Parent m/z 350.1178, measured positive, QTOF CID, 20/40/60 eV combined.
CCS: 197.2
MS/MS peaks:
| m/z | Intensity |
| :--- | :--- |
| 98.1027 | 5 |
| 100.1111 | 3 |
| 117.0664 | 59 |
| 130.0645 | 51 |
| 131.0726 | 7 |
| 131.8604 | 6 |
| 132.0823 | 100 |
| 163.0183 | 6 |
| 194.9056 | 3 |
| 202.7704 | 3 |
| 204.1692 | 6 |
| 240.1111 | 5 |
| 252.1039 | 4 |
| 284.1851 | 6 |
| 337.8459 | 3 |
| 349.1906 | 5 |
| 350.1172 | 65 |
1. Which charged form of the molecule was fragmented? [M+H]+
2. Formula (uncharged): C16H19N3O4S
3. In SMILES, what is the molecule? CS(=O)(=O)NCc1ccc(C(=O)NCc2ccc3c(c2)CNC3)o1
